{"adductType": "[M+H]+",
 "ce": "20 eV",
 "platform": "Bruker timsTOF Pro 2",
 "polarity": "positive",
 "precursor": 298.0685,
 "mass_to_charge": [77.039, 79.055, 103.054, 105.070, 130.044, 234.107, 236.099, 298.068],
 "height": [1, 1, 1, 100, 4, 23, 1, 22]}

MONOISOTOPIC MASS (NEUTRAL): 297.0606
Which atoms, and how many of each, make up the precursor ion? C12H16N3O2S2+
Identify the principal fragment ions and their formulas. 130.044 C4H8N3S+, 105.070 C8H9+
Determine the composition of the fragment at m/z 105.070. C8H9+
Assign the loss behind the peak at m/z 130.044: C8H8O2S
Formula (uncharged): C12H15N3O2S2
From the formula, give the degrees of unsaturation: 7
What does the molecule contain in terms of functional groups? sulfonamide, benzene ring
Structural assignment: CCc1nnc(NS(=O)(=O)CCc2ccccc2)s1
